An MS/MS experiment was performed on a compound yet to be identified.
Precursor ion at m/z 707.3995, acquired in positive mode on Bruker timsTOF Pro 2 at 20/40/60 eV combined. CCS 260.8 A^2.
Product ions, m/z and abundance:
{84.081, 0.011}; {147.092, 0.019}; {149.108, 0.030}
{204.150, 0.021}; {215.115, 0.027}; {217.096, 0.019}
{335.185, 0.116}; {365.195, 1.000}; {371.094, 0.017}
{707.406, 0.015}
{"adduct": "[2M+Na]+", "formula": "C19H26N4O2", "smiles": "CCN(C(=O)c1ccn(C)c1C)C1CN(C(=O)c2ccn(C)c2C)C1"}
